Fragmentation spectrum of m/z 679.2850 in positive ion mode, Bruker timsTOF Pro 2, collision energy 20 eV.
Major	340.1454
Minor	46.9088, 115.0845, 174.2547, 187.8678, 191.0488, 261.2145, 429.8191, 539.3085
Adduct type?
[2M+H]+
Provide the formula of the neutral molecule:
C16H19F2N3O3
Rings/DBs:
8
Identify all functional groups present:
lactam, tertiary amine, benzene ring, piperazine
Deduced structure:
O=C1CN(C2CCCN(c3ccc(OC(F)F)cc3)C2=O)CCN1
